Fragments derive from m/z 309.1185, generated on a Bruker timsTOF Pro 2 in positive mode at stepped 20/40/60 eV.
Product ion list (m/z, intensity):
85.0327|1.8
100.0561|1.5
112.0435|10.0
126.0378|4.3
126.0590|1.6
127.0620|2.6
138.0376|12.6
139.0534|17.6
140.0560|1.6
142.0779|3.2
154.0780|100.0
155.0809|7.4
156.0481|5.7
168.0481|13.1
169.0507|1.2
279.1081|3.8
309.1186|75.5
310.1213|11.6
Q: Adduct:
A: [M+H]+
Q: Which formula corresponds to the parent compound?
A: C14H17FN4OS
Q: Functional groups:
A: aniline nitrogen; thiazole; pyrimidine; aryl fluoride
Q: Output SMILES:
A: C(Cc1nc2c(s1)COCC2)Nc1ncnc(CC)c1F
